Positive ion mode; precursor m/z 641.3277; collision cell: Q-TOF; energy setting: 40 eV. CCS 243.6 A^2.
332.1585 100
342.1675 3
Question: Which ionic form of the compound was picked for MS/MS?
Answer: [2M+Na]+
Question: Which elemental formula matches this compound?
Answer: C15H23N3O4
Question: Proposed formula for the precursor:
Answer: C30H46N6NaO8+
Question: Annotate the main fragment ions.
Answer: 332.1585 C15H23N3NaO4+
